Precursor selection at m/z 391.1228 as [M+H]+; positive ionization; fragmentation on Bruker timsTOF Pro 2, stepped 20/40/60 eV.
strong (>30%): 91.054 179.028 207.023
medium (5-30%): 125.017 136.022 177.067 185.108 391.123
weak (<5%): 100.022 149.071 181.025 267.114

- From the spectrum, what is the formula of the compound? C21H18N4O2S
- Deduced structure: O=C(CCc1nc(-c2ccsc2)no1)N(Cc1ccccc1)c1ccccn1
